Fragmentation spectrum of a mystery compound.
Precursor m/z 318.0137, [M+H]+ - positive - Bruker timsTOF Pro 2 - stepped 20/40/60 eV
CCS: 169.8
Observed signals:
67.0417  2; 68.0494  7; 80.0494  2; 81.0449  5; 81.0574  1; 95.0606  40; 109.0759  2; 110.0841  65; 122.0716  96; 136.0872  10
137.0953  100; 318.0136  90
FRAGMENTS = 136.0872 C7H10N3+; 122.0716 C6H8N3+; 95.0606 C5H7N2+
FORMULA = C11H12ClN3O2S2
SMILES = CN(C)c1ccc(NS(=O)(=O)c2ccc(Cl)s2)cn1
NAME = 5-chloro-N-[6-(dimethylamino)pyridin-3-yl]thiophene-2-sulfonamide
